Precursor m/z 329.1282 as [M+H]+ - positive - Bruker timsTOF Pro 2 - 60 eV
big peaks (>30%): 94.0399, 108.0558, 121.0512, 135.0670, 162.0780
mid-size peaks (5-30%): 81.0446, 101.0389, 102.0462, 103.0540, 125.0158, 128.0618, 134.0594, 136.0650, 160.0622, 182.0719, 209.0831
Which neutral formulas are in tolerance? C16H17ClN6 (+1.8 ppm), C14H16N8S (-2.9 ppm), C13H20F4N2OS (-7.1 ppm), C13H17FN4O5 (+8.0 ppm), C10H24N4O4S2 (-9.1 ppm); 59 CHNOPSFCl formulas within 10 ppm
What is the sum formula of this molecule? C16H17ClN6
Structural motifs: tertiary amine, benzene ring, piperazine, aryl chloride
Give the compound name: 2-(2-chlorophenyl)-1-methyl-4-{[1,2,4]triazolo[4,3-a]pyrazin-8-yl}piperazine
Translate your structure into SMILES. CN1CCN(c2nccn3cnnc23)CC1c1ccccc1Cl
